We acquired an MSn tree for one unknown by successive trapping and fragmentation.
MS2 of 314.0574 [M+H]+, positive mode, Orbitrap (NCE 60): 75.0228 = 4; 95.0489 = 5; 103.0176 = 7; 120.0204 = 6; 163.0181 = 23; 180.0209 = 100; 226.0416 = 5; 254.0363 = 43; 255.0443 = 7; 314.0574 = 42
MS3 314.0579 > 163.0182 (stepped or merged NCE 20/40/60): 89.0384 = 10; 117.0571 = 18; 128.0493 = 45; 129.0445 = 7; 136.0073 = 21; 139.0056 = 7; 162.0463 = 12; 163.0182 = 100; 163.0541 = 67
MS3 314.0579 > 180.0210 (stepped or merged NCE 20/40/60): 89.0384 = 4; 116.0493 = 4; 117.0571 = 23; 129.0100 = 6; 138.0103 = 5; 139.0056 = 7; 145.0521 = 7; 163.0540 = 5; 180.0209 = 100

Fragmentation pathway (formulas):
C17H13ClNO3+ -(C8H6O2)-> C9H7ClNO+
Suggest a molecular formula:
C17H12ClNO3
Please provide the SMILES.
COC(=O)c1ccc(Oc2ccnc3cc(Cl)ccc23)cc1
